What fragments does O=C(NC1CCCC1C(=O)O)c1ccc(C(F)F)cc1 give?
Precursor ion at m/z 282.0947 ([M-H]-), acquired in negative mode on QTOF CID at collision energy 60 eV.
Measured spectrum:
strong (>30%): 107.0303 [C7H4F-]
medium (5-30%): 87.0235 [C7H3-] 87.0253 127.0368 [C7H5F2-]
weak (<5%): 127.0410 [C6H7O3-]
CCS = 166.8
